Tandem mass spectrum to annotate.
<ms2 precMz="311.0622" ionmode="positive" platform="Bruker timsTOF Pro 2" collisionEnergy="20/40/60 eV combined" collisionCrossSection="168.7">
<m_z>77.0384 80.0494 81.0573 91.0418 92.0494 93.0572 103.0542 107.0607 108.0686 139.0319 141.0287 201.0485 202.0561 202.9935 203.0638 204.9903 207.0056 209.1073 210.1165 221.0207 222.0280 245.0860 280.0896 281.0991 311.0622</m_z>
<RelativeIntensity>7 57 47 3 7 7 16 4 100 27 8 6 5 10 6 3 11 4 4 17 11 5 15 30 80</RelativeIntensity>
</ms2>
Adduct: [M+H]+
Formula: C14H15ClN2O2S
Groups: aniline nitrogen, sulfonamide, benzene ring, pyridine, aryl chloride
Name: 4-chloro-2,5-dimethyl-N-(6-methylpyridin-2-yl)benzene-1-sulfonamide
Smiles: Cc1cccc(NS(=O)(=O)c2cc(C)c(Cl)cc2C)n1
